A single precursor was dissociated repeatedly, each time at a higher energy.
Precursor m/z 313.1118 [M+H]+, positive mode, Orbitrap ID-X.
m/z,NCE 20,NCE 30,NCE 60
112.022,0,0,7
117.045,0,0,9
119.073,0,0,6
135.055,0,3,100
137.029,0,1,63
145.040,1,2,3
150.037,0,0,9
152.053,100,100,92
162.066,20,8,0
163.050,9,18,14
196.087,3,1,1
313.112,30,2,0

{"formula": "C16H16N4OS", "smiles": "N1(C(=O)c2ccc3cc[nH]c3n2)CCCC1c1nc(C)cs1"}
